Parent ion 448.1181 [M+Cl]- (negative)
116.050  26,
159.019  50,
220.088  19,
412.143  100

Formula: C23H19N5O3
Precursor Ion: C23H19ClN5O3-
Smiles: COC(=O)Nc1ccc(NC(=O)c2cn(-c3ccccc3)nc2-c2cccnc2)cc1
Instrument: Orbitrap ID-X
Collision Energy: merged NCE 15/20/60
